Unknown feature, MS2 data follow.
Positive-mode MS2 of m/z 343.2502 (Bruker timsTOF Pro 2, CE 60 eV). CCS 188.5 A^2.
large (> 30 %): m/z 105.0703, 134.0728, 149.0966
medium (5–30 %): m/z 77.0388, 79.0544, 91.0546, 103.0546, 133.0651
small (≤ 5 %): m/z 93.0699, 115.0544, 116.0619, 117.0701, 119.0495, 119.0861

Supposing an [M+H]+ ion, M works out to 343.2502 - 1.0073 = 342.2429 Da.
For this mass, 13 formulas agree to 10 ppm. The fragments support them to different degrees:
C17H31FN4O2 -0.5 ppm, 89%
C18H35N2O2P -2.0 ppm, 89%
C20H30N4O +2.8 ppm, 100%
We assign C20H30N4O, which fits the MS/MS peaks best (+2.8 ppm; RDBE = 8).
Fragment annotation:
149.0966 C10H13O+, loss of C10H18N4
134.0728 C7H8N3+, loss of C13H23NO
133.0651 C9H9O+, loss of C11H22N4
105.0703 C8H9+, loss of C12H22N4O
91.0546 C7H7+, loss of C13H24N4O; benzyl/tropylium
79.0544 C6H7+, loss of C14H24N4O
77.0388 C6H5+, loss of C14H26N4O; phenyl
Bond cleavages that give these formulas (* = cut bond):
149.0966 *Cc1cc(C)c(OC)c(C)c1
133.0651 *c1cc(C)c(OC)c(C)c1
105.0703 *c1cc(C)c(*)c(C)c1
Note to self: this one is COc1c(C)cc(CN2CCCC(Cn3nc(C)nc3C)C2)cc1C, C20H30N4O.
